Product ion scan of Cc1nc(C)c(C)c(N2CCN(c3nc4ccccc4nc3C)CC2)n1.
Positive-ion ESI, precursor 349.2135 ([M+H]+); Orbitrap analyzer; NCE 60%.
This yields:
over 30%: m/z 164.118 [C9H14N3+]; 212.118 [C13H14N3+]
5 to 30%: m/z 82.065; 123.091 [C7H11N2+]; 137.107; 143.060 [C9H7N2+]; 186.102 [C11H12N3+]
up to 5%: m/z 159.091 [C10H11N2+]
